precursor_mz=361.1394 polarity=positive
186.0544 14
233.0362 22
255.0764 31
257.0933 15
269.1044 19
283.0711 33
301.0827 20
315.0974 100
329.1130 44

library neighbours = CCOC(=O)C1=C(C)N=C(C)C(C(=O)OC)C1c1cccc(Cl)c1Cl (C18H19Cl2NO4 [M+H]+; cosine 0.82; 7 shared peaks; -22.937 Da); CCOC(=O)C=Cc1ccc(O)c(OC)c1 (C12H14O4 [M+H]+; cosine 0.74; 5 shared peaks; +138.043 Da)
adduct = [M+H]+
neutral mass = 360.1321
formula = C18H20N2O6
fragments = 329.1130 C17H17N2O5+, 315.0974 C16H15N2O5+, 283.0711 C15H11N2O4+
class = Organoheterocyclic compounds > Pyridines and derivatives > Hydropyridines
smiles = CCOC(=O)C1=C(C)NC(C)=C(C(=O)OC)C1c1cccc([N+](=O)[O-])c1
name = nitrendipine
instrument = Orbitrap ID-X
collision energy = 30% (normalized)
